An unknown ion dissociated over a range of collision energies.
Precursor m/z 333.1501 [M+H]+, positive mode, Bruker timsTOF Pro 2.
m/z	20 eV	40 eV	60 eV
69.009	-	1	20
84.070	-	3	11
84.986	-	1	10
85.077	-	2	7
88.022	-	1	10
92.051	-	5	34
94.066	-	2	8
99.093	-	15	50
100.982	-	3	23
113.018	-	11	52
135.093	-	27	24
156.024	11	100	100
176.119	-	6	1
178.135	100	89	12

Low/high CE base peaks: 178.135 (C10H16N3+) / 156.024 (C5H6N3OS+).
- Fragment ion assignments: 178.135 C10H16N3+; 156.024 C5H6N3OS+; 135.093 C8H11N2+; 113.018 C4H5N2S+; 99.093 C5H11N2+; 92.051 C6H6N+; 84.986 C2HN2S+; 84.070 C4H8N2+
- Deduce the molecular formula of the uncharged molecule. C15H20N6OS
- Connectivity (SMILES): CCc1nnc(NC(=O)N2CCN(Cc3ccccn3)CC2)s1
